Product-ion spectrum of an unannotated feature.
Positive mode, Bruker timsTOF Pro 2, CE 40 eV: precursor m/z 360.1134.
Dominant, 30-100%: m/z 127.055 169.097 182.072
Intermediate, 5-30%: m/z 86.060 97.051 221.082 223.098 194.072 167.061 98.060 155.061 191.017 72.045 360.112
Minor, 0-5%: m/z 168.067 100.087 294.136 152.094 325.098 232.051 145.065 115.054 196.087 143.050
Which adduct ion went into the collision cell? [M+H]+
Which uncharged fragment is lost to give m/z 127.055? C6H11N5O3S
Formula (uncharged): C16H17N5O3S
Substructure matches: amide; sulfonamide; benzene ring
Putative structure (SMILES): CN(C)C(=O)Cn1cnc(NS(=O)(=O)c2cccc3ccccc23)n1
